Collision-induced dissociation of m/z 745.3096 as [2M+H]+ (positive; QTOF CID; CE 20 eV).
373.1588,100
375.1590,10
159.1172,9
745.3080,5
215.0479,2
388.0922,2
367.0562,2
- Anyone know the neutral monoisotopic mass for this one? 372.1508
- Suggest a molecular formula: C20H24N2O3S
- How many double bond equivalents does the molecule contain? 10
- Connectivity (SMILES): Cc1ccc(S(N)(=O)=O)cc1C(=O)NC(C)c1ccc2c(c1)CCCC2
